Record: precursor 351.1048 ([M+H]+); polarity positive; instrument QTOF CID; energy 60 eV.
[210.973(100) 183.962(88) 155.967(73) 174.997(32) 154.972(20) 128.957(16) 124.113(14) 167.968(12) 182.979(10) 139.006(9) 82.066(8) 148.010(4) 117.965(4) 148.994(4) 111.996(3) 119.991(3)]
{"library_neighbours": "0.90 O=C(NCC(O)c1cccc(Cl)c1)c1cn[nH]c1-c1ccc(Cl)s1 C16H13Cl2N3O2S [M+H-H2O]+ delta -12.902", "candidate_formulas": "C16H19ClN4OS (+2.0 ppm), C18H17ClF2N2O (-6.4 ppm), C17H14N6OS (+7.3 ppm), C8H18Cl2F2N8O (+7.6 ppm); 110 CHNOPSFCl formulas within 10 ppm", "formula": "C16H19ClN4OS", "groups": "amide, tertiary amine, pyrrolidine, thiophene, pyrazole, aryl chloride", "smiles": "CC1CC(NC(=O)c2c[nH]nc2-c2ccc(Cl)s2)CN1C1CC1", "name": "3-(5-chlorothiophen-2-yl)-N-(1-cyclopropyl-5-methylpyrrolidin-3-yl)-1H-pyrazole-4-carboxamide"}
